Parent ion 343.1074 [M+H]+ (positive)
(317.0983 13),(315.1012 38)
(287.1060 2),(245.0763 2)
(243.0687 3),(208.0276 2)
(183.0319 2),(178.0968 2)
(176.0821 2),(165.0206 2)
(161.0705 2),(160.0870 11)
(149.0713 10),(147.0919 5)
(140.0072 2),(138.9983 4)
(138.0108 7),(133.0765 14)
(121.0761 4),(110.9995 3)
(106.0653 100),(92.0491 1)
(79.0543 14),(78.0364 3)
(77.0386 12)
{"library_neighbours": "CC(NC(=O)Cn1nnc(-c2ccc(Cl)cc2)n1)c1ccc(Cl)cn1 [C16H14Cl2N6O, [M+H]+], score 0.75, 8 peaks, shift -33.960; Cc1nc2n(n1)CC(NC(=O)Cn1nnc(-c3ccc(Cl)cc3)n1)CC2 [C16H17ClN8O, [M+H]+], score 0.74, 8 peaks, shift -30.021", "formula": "C16H15ClN6O", "diagnostic_ions": "77.0386 = phenyl", "smiles": "Cc1cccnc1CNC(=O)Cn1nnc(-c2ccc(Cl)cc2)n1", "name": "2-[5-(4-chlorophenyl)-2H-1,2,3,4-tetrazol-2-yl]-N-[(3-methylpyridin-2-yl)methyl]acetamide", "instrument": "Bruker timsTOF Pro 2", "collision_energy": "20/40/60 eV combined", "ccs": "184.7"}
